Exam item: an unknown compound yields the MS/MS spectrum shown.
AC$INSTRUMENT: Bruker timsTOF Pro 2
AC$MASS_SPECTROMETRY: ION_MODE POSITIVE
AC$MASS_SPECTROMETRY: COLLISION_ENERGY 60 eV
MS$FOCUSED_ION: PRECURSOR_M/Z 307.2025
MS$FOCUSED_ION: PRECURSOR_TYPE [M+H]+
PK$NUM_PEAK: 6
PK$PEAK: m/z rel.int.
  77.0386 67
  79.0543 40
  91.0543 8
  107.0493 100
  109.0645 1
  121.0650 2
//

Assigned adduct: [M+H]+. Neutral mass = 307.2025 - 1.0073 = 306.1952 Da.
14 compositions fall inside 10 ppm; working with C17H26N2O3 (+2.9 ppm; RDBE 6).
Main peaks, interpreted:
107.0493 C7H7O+, loss of C10H20N2O2
91.0543 C7H7+, loss of C10H20N2O3; benzyl/tropylium
79.0543 C6H7+, loss of C11H20N2O3
77.0386 C6H5+, loss of C11H22N2O3; phenyl
We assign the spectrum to 2-(methoxymethyl)-1-{[2-(propan-2-yloxy)phenyl]methyl}pyrrolidine-2-carboxamide, formula C17H26N2O3, SMILES C(C)(C)Oc1ccccc1CN1CCCC1(COC)C(N)=O.
